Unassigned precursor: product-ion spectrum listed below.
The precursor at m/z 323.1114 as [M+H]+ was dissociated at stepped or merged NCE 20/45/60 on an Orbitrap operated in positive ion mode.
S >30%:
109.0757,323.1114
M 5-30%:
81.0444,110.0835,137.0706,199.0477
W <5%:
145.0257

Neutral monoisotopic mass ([M+H]+): 323.1114 - 1.0073 = 322.1041 Da
Mass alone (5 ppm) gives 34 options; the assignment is C15H13F3N4O, error -0.1 ppm, RDBE 10.
Breaking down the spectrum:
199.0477 C9H6F3N2+, loss of C6H8N2O
145.0257 C7H4F3+, loss of C8H10N4O
110.0835 C6H10N2+, loss of C9H4F3N2O
109.0757 C6H9N2+, loss of C9H5F3N2O
81.0444 C4H5N2+, loss of C11H9F3N2O
ID: FC(F)(F)c1cccc(-c2noc(Cn3ccnc3CC)n2)c1  FORMULA: C15H13F3N4O
